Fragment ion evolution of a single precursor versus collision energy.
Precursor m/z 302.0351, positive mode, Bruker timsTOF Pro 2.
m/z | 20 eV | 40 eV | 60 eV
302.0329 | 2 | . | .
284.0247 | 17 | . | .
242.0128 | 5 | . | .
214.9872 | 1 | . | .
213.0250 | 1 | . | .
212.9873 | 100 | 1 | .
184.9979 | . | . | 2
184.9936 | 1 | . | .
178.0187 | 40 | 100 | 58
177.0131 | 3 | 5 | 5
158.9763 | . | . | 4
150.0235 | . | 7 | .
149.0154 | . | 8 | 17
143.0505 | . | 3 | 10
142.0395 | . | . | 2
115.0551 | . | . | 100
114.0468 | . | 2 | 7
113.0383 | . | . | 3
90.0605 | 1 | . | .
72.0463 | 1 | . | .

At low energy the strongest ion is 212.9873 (C10H7Cl2O+), but at high energy 115.0551 (C9H7+) outgrows it.
Fragmented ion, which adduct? [M+H]+. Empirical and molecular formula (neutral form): C13H13Cl2NO3. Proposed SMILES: O=C(O)CCNC(=O)C1CC1c1ccc(Cl)cc1Cl.
